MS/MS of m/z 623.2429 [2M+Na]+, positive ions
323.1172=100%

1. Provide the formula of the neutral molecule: C17H17FN2O2
2. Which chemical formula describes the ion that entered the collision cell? C34H34F2N4NaO4+
3. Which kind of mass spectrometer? Bruker timsTOF Pro 2
4. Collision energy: 40 eV
5. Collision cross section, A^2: 244.1
